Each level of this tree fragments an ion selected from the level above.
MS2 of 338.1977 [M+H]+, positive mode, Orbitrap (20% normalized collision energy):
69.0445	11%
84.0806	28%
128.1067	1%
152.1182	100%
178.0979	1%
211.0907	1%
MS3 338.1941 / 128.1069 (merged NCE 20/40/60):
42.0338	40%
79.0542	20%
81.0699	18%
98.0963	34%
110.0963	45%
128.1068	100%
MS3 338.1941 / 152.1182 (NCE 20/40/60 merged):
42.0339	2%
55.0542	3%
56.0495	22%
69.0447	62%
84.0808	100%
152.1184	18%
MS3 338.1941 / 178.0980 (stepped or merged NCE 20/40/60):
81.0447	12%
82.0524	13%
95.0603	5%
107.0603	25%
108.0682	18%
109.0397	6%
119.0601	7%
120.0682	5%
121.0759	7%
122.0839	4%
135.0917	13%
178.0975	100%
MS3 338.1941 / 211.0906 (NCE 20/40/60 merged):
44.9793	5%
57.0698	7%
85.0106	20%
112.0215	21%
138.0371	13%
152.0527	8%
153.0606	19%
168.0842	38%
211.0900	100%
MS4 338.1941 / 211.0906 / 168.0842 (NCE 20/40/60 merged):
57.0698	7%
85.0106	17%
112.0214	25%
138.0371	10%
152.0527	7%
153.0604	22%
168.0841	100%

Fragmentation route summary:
C19H24N5O+, minus C11H10N2O gives C8H14N3+
C19H24N5O+, minus C10H12N2 gives C9H12N3O+
1. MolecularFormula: C19H23N5O
2. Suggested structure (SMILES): O=C(NCCc1c[nH]c2ccccc12)N1CCCCC1c1ncc[nH]1
